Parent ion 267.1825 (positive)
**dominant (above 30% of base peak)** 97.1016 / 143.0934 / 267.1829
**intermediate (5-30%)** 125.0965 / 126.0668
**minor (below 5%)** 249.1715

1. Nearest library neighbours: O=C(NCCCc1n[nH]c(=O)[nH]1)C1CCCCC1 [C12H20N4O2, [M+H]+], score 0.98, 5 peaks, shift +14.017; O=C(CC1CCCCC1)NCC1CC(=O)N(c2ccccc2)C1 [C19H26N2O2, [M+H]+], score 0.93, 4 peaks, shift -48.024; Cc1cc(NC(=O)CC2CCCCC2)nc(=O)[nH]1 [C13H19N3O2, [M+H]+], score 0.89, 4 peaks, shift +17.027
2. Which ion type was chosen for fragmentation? [M+H]+
3. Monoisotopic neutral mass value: 266.1743
4. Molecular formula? C13H22N4O2
5. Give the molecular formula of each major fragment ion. 143.0934 C5H11N4O+; 126.0668 C5H8N3O+; 97.1016 C7H13+
6. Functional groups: amide
7. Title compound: N-[3-(5-oxo-2,5-dihydro-1H-1,2,4-triazol-3-yl)propyl]cycloheptanecarboxamide
8. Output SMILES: c1(=O)nc(CCCNC(=O)C2CCCCCC2)[nH][nH]1
9. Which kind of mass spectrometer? Bruker timsTOF Pro 2
10. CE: 20 eV
11. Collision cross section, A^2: 170.4
